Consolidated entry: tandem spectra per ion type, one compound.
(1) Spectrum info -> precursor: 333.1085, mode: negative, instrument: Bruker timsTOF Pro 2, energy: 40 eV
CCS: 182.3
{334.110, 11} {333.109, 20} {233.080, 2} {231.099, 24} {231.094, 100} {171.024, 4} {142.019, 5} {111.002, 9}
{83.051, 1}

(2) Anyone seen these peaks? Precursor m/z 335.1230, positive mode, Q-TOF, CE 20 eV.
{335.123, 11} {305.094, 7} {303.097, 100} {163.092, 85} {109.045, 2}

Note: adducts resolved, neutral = 334.1158 from 333.1085 as [M-H]-, 334.1157 from 335.1230 as [M+H]+.
State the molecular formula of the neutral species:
C17H19FN2O2S
What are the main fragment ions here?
from the [M-H]- precursor, 111.002 C4H3N2S-
Proposed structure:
COCc1csc(NC(=O)C2(c3ccc(F)cc3)CCCC2)n1
